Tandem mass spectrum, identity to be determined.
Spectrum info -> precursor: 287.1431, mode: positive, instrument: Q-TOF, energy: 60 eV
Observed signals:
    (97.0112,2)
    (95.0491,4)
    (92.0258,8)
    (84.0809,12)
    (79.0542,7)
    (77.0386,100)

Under [M+H]+, neutral M equals 287.1431 - 1.0073 = 286.1358 Da.
Considering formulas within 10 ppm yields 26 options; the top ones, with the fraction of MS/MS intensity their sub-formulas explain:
C13H22N2O3S +2.5 ppm, 100%
C14H15FN6 +5.6 ppm, 98%
C11H19FN6S -6.2 ppm, 100%
Fragment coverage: C13H22N2O3S equals C11H19FN6S. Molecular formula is C13H22N2O3S (+2.5 ppm, RDBE 4).
Top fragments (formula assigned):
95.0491 C6H7O+, loss of C7H16N2O2S
92.0258 C6H4O+, loss of C7H19N2O2S
84.0809 C5H10N+, loss of C8H13NO3S
79.0542 C6H7+, loss of C7H16N2O3S
77.0386 C6H5+, loss of C7H18N2O3S; phenyl
Structural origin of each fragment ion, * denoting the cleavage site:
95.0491 *Oc1ccccc1*
92.0258 *Oc1ccccc1*
84.0809 *C(N)(CC)CC
79.0542 *c1ccccc1*
The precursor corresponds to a C13H22N2O3S species with structure CCC(N)(CC)CNS(=O)(=O)c1ccccc1OC.
